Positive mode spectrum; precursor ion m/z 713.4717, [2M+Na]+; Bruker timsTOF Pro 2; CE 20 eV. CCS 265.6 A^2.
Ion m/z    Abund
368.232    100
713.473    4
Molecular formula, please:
C20H31N3O2
Write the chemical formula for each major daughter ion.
368.232 C20H31N3NaO2+
